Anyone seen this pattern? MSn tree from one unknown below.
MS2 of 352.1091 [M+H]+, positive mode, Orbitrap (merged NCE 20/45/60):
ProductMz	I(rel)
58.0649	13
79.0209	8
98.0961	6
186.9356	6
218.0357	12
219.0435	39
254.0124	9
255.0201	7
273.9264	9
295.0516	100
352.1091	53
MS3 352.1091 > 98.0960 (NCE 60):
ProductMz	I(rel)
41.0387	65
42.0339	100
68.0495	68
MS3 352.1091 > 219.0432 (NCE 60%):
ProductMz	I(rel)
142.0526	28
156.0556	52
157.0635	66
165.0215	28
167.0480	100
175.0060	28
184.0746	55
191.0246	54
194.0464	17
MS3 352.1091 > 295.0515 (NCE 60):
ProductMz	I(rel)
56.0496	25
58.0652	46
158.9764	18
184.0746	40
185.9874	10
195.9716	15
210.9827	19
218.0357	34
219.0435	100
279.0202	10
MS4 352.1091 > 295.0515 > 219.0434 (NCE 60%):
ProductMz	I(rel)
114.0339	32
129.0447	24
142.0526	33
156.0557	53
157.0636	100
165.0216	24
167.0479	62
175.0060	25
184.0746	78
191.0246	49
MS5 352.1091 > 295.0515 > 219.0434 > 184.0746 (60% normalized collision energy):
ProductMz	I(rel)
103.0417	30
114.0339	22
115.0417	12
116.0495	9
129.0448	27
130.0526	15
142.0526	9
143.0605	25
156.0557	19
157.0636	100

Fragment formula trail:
C16H20Cl2N5+ -(C10H8Cl2N4)-> C6H12N+
C16H20Cl2N5+ -(C6H12ClN)-> C10H8ClN4+
C16H20Cl2N5+ -(C3H7N)-> C13H13Cl2N4+ -(C3H5Cl)-> C10H8ClN4+ -(Cl)-> C10H8N4+
FORMULA	C16H19Cl2N5
SMILES	CC1CN(c2ncc(-c3cccc(Cl)c3Cl)c(N)n2)CC(C)N1
